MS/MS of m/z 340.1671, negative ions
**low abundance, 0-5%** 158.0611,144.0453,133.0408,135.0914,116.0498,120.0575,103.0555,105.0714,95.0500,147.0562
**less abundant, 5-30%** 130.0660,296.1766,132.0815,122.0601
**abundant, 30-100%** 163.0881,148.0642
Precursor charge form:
[M-H]-
Mass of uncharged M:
341.1739
Proposed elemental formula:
C19H23N3O3
What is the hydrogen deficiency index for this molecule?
10
Annotated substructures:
carboxylic acid, amide, benzene ring, pyrazole
Please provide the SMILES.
Cc1nn(C)c(C)c1C(C)C(=O)N1CCc2c(cccc2C(=O)O)C1
MS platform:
Bruker timsTOF Pro 2
CE:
40 eV
Collision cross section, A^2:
180.3
